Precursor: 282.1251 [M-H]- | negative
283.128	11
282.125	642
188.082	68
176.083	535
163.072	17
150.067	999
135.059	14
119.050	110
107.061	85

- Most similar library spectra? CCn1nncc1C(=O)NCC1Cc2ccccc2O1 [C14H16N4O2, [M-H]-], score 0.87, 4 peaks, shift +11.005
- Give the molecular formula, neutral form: C16H17N3O2
- SMILES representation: O=C(NCC1Cc2ccccc2O1)c1cc(C2CC2)[nH]n1
- Substance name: 5-cyclopropyl-N-[(2,3-dihydro-1-benzofuran-2-yl)methyl]-1H-pyrazole-3-carboxamide
- MS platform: Bruker timsTOF Pro 2
- CE: stepped 20/40/60 eV
- CCS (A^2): 185.6
